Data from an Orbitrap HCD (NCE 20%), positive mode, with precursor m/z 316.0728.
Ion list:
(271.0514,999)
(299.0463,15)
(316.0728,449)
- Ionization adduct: [M+H]+
- What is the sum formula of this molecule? C13H12F3N3OS
- What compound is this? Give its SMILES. NC(=O)C1CCCN1c1nc2c(C(F)(F)F)cccc2s1
